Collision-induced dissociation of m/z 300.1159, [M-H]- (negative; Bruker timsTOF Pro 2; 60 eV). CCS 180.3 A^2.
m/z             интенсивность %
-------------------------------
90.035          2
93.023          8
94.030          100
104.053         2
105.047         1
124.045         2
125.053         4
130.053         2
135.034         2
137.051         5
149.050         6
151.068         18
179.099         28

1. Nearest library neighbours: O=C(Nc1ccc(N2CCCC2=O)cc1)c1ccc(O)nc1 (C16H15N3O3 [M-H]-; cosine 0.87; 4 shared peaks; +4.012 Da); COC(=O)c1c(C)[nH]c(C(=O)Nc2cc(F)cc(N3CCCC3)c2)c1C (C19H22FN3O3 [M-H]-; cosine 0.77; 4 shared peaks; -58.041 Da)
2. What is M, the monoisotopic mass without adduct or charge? 301.1227
3. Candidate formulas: C16H16FN3O2 (+1.7 ppm), C9H24N3O4PS (+2.2 ppm), C8H20FN5O4S (+3.9 ppm), C11H17ClFN7 (+4.6 ppm), C14H15F4N3 (+9.9 ppm); 33 CHNOPSFCl formulas within 10 ppm
4. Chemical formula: C16H16FN3O2
5. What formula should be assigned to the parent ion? C16H15FN3O2-
6. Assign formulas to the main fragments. 179.099 C10H12FN2-, 151.068 C8H8FN2-, 149.050 C8H6FN2-
7. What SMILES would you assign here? Fc1cc(NC(=O)c2ccc(O)nc2)cc(N2CCCC2)c1
